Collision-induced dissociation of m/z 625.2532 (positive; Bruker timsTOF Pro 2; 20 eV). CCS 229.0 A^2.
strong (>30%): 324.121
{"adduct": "[2M+Na]+", "formula": "C17H19NO4"}
